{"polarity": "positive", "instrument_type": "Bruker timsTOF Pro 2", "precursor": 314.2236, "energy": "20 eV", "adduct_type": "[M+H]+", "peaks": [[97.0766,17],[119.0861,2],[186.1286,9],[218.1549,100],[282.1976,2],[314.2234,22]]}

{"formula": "C19H27N3O", "groups": "methoxy; tertiary amine; benzene ring; pyrrolidine; imidazole", "smiles": "COC1CC(c2nc(C)c(C)[nH]2)N(CCc2cccc(C)c2)C1"}
